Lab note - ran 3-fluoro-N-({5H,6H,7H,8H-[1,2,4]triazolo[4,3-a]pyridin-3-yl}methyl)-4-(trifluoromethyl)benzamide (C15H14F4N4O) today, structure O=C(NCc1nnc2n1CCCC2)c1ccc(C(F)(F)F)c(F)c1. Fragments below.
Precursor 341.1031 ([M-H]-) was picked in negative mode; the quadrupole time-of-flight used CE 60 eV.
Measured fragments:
strong (>30%): 143.0112 [C7H2F3-] 163.0177 [C7H3F4-]
medium (5-30%): 92.9963 116.9951 123.0048 [C7HF2-]
weak (<5%): 73.0090
Collision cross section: 177.0
